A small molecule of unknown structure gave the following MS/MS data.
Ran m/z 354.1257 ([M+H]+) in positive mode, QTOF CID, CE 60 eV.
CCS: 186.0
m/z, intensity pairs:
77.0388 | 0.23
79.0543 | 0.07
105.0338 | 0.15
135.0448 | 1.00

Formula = C19H16FN3O3
Groups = aniline nitrogen, benzene ring, aryl fluoride
Smiles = Cc1ccc(-n2ccnc(NCc3ccc4c(c3)OCO4)c2=O)cc1F
